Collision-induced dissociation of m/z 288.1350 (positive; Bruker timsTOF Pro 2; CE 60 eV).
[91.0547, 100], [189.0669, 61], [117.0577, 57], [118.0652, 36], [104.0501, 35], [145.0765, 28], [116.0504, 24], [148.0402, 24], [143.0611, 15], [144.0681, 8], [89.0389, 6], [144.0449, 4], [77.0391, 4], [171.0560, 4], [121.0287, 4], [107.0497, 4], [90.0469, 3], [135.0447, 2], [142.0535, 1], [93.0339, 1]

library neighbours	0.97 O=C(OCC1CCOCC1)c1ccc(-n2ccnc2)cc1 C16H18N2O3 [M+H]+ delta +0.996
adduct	[M+H]+
formula	C15H17N3O3
fragments	189.0669 C10H9N2O2+, 171.0560 C10H7N2O+, 145.0765 C9H9N2+, 144.0681 C9H8N2+, 143.0611 C9H7N2+, 121.0287 C7H5O2+, 89.0389 C7H5+, 77.0391 C6H5+
rdbe	9
smiles	CC(=O)NCC(C)OC(=O)c1ccc(-n2ccnc2)cc1
